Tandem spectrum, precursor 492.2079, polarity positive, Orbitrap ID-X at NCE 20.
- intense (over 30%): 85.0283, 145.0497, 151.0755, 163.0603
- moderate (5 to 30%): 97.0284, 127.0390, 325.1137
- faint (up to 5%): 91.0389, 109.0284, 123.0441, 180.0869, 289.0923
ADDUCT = [M+NH4]+
NEUTRAL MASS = 474.1737
PRECURSOR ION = C21H34NO12+
FRAGMENTS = 163.0603 C6H11O5+; 151.0755 C9H11O2+; 145.0497 C6H9O4+
FORMULA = C21H30O12
RDBE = 7
CLASS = Organooxygen compounds / Carbohydrates and carbohydrate conjugates
NP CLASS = Shikimates and Phenylpropanoids / Phenylpropanoids (C6-C3)
GROUPS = alcohol; glycoside; benzene ring
SMILES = C=CCc1ccc(OC2OC(CO)C(O)C(O)C2O)c(OC2OC(CO)C(O)C(O)C2O)c1
NAME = 3,4-Dihydroxyallylbenzene 3,4-di-O-glucoside
